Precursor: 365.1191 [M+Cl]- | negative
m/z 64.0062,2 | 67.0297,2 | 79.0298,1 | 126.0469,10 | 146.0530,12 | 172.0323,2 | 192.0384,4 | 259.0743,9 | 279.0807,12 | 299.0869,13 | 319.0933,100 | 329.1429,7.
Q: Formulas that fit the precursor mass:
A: C12H22F4N4S (-1.3 ppm), C14H20F2N4O3 (-2.0 ppm), C9H26N6O3S2 (-3.3 ppm), C16H24ClFN2O2 (-4.0 ppm), C12H20ClFN8 (+4.1 ppm); 23 CHNOPSFCl formulas within 5 ppm
Q: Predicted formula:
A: C14H20F2N4O3
Q: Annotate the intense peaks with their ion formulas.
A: 329.1429 C14H19F2N4O3-; 146.0530 C5H6F2N3-; 126.0469 C5H5FN3-
Q: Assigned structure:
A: Cn1ncc(NC(=O)N2CCOC(C3CCCO3)C2)c1C(F)F
Q: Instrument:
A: Orbitrap ID-X
Q: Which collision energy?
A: merged NCE 15/20/60
